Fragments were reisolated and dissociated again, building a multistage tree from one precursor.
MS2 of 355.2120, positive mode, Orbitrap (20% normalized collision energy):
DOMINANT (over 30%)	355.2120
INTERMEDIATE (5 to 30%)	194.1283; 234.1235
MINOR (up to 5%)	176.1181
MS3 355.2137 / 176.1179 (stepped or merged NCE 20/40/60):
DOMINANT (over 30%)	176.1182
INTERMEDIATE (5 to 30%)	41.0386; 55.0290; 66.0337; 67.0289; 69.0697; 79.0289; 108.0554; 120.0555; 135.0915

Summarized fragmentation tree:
C20H27N4O2+, minus C10H13NO2 gives C10H14N3+
Name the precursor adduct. [M+H]+
Q: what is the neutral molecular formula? C20H26N4O2
Putative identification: N-METHYL-2-[4-METHYL-6-OXO-2-(PIPERIDIN-1-YL)-1,6-DIHYDROPYRIMIDIN-1-YL]-N-(3-METHYLPHENYL)ACETAMIDE
Enter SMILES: O=C(Cn1c(N2CCCCC2)nc(C)cc1=O)N(C)c1cccc(C)c1
